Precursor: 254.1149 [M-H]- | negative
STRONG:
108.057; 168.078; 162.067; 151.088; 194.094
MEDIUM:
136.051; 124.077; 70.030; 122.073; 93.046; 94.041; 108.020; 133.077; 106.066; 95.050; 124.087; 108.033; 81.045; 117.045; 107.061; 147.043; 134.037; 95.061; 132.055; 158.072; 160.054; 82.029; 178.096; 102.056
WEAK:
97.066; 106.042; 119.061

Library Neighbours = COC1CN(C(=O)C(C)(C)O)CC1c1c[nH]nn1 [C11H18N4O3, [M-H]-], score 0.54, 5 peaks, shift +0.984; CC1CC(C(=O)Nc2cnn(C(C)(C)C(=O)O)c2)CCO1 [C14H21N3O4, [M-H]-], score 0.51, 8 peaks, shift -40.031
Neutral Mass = 255.1219
Candidate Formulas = C11H17N3O4 (+1.1 ppm), C9H22NO5P (-5.4 ppm), C10H22ClNO4 (-6.1 ppm), C11H20ClF2NO (+7.9 ppm); 15 CHNOPSFCl formulas within 10 ppm
Formula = C11H17N3O4
Smiles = COCCC(=O)Nc1cnn(C(C)(C)C(=O)O)c1
Instrument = Bruker timsTOF Pro 2
Collision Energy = 40 eV
Ccs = 160.0
